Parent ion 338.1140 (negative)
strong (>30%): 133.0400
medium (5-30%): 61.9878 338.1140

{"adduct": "[M-H]-", "neutral_mass": "339.1219", "formula": "C18H17N3O4", "smiles": "COC(=O)c1ccc(C(=O)NCCn2cc(-c3ccco3)cn2)cc1", "instrument": "Orbitrap ID-X", "collision_energy": "20% (normalized)"}
